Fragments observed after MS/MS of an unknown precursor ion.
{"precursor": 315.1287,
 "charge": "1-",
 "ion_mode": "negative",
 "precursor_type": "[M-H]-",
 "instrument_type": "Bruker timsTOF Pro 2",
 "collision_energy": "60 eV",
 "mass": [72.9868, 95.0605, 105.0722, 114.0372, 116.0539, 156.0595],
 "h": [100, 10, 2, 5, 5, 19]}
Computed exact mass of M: 316.1358. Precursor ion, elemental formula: C16H19N4OS-. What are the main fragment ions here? 156.0595 C6H10N3S-. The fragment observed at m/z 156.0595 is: C6H10N3S-. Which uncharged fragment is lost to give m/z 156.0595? C10H9NO. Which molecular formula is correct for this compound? C16H20N4OS. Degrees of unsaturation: 9. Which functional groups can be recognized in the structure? urea, benzene ring. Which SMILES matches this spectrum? CC(C)Cc1nnc(NC(=O)NC2Cc3ccccc3C2)s1.
